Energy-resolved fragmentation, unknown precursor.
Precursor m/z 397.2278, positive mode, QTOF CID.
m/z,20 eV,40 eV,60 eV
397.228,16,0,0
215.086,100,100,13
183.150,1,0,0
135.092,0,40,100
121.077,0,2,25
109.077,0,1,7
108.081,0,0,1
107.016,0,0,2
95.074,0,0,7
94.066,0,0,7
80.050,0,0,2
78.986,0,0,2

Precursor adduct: [M+H]+
For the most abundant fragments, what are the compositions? 135.092 C8H11N2+; 121.077 C7H9N2+
Formula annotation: C19H32N4O3S
Structure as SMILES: Cc1nn(CCS(C)(=O)=O)c(C)c1CN1CCCC(N2CCCCC2=O)C1
